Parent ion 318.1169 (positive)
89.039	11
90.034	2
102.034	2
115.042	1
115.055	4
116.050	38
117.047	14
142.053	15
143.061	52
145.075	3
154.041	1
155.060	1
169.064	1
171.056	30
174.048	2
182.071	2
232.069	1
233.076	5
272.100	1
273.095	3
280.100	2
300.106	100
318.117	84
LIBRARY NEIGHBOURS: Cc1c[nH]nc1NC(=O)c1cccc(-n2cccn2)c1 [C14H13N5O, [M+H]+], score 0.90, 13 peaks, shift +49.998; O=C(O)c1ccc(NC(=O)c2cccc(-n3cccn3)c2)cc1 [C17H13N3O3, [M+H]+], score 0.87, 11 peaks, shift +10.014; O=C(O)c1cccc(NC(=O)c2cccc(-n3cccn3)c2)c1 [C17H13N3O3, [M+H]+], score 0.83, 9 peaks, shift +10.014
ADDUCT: [M+H]+
NEUTRAL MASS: 317.1088
CANDIDATE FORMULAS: C15H13F2N5O (+2.5 ppm), C8H21FN5O3PS (+3.0 ppm), C11H20N5O2PS (+6.6 ppm), C12H19F4NO2S (+7.4 ppm); 45 CHNOPSFCl formulas within 10 ppm
FORMULA: C15H13F2N5O
FRAGMENTS: 300.106 C15H12F2N5+; 171.056 C10H7N2O+; 145.075 C9H9N2+; 143.061 C9H7N2+; 89.039 C7H5+
NAME: N-[1-(2,2-difluoroethyl)-1H-pyrazol-3-yl]-3-(1H-pyrazol-1-yl)benzamide
SMILES: O=C(Nc1ccn(CC(F)F)n1)c1cccc(-n2cccn2)c1
INSTRUMENT: Bruker timsTOF Pro 2
COLLISION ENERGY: 20/40/60 eV combined
CCS: 175.3
